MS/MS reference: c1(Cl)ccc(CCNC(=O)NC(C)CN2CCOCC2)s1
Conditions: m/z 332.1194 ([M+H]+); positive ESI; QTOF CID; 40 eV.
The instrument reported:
m/z 84.0812 (I=4) (C5H10N+)
m/z 88.0760 (I=4) (C4H10NO+)
m/z 101.0714 (I=8) (C4H9N2O+)
m/z 109.0109 (I=8) (C6H5S+)
m/z 110.0188 (I=8) (C6H6S+)
m/z 113.0716 (I=12) (C5H9N2O+)
m/z 128.1076 (I=100) (C7H14NO+)
m/z 144.9880 (I=89) (C6H6ClS+)
m/z 145.1350 (I=4) (C7H17N2O+)
m/z 171.1136 (I=25) (C8H15N2O2+)
m/z 245.0515 (I=34) (C10H14ClN2OS+)
Collision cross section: 169.0
